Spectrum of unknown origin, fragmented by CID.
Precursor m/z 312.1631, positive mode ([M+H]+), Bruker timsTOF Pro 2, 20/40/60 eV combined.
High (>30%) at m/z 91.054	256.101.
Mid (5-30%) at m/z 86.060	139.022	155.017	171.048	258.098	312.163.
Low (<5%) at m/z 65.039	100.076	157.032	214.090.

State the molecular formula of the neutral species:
C16H25NO3S
Structure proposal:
Cc1ccc(S(=O)(=O)CC(C)NC2COC(C)(C)C2)cc1
